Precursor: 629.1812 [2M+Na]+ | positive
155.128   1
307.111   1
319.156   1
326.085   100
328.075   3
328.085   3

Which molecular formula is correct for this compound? C13H21NO3S2. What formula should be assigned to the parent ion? C26H42N2NaO6S4+. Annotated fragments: 326.085 C13H21NNaO3S2+. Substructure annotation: sulfone; alcohol; thiazole. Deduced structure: Cc1cnc(CS(=O)(=O)CC2(O)CCC(C)CC2)s1. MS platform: Bruker timsTOF Pro 2. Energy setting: 20 eV. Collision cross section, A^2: 245.8.
